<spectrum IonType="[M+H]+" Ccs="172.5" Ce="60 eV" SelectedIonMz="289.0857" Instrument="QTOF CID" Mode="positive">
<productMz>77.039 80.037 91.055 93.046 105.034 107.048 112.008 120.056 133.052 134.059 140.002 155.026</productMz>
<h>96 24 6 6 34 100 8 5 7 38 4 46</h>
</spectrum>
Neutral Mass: 288.0778
Formula: C14H13ClN4O
Name: N-[(3-chloro-4-methoxyphenyl)methyl]-1H-pyrazolo[3,4-b]pyridin-5-amine
Smiles: COc1ccc(CNc2cnc3[nH]ncc3c2)cc1Cl
